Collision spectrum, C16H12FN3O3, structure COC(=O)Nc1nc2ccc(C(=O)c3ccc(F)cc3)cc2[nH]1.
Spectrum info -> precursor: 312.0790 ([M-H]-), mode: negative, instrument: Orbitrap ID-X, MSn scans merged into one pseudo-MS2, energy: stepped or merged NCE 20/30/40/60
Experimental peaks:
{129.0330, 5}|{157.0279, 41}|{280.0516, 100}|{312.0779, 9}
